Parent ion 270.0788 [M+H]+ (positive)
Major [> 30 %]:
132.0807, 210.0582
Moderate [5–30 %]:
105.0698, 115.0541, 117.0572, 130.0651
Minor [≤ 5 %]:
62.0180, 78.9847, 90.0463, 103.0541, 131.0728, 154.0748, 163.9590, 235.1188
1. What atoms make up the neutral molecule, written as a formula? C12H15NO4S
2. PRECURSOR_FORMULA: C12H16NO4S+
3. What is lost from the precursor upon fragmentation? C2H4O2 (acetic acid) to 210.0582
4. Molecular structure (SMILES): CS(=O)(=O)N1CCc2ccccc2C1CC(=O)O
5. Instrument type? Orbitrap ID-X, MSn scans merged into one pseudo-MS2
6. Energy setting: merged NCE 20/30/40/60
